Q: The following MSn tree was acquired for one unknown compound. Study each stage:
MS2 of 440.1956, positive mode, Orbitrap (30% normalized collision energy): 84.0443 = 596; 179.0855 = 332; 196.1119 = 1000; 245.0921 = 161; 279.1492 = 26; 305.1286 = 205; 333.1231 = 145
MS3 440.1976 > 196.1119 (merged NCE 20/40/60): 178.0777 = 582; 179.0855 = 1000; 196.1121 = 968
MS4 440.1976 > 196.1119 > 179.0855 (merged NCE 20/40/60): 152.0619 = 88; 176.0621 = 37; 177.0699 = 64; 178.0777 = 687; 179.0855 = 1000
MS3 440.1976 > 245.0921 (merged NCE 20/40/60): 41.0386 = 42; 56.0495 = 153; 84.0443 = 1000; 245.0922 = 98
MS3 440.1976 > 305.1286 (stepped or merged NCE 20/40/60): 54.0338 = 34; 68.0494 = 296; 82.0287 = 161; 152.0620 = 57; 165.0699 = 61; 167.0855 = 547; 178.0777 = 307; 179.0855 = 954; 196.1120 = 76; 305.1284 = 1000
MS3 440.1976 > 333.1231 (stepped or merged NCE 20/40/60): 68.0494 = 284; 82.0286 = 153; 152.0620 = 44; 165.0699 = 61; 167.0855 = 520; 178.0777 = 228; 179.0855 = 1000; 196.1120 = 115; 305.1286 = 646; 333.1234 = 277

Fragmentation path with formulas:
C27H26N3O3+ -(C13H12N2O3)-> C14H14N+ -(H3N)-> C14H11+
C27H26N3O3+ -(C14H13N)-> C13H13N2O3+
C27H26N3O3+ -(C8H9NO)-> C19H17N2O2+
C27H26N3O3+ -(C7H9N)-> C20H17N2O3+
ADDUCT	[M+H]+
FORMULA	C27H25N3O3
SMILES	N1(c2cccc(C)c2)C(=O)NC(CCC(=O)N2Cc3ccccc3-c3ccccc3C2)C1=O
